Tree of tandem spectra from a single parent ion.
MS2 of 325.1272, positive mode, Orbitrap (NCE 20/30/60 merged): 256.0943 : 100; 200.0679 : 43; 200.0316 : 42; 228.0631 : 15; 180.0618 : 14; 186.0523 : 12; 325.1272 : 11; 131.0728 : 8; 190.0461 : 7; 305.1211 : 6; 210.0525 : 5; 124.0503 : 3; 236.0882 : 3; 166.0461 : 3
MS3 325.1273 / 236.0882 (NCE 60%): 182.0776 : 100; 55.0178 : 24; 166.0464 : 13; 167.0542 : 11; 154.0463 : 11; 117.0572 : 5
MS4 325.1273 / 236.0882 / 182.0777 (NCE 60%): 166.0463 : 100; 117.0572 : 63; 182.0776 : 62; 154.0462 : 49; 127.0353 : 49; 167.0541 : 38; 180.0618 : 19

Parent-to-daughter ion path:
C15H16F3N4O+, minus C2H4FN3 gives C13H12F2NO+, minus C3H2O gives C10H10F2N+
1. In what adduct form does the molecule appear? [M+H]+
2. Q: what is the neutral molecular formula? C15H15F3N4O
3. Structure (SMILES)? O=C(CCn1ccnn1)N1CCCc2cc(C(F)(F)F)ccc21
